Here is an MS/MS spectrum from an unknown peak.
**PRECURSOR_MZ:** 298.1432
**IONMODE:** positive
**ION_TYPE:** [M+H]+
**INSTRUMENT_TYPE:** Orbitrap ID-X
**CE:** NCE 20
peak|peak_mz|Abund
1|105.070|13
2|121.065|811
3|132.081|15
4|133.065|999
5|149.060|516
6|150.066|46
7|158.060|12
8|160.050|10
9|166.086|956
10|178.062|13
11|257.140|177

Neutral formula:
C18H19NO3
2D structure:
COc1cccc(CC(=O)NC2c3ccccc3CC2O)c1
